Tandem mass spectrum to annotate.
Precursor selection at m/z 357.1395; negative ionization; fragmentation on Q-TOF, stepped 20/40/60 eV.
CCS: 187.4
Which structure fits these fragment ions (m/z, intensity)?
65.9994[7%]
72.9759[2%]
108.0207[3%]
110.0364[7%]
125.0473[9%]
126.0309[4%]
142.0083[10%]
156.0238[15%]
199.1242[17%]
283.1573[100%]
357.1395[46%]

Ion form [M-H]-; neutral M computed as 357.1395 + 1.0073 = 358.1468.
Formula: C18H22N4O2S, +1.2 ppm, RDBE 10 (one of 77 candidates at 10 ppm).
Proposed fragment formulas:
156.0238 C5H6N3OS-, loss of C13H15NO
142.0083 C4H4N3OS-, loss of C14H17NO
110.0364 C4H4N3O-, loss of C14H17NOS
108.0207 C4H2N3O-, loss of C14H19NOS
Note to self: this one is CC(NC(=O)CSc1nc(N)cc(=O)[nH]1)c1ccc2c(c1)CCCC2, C18H22N4O2S.
No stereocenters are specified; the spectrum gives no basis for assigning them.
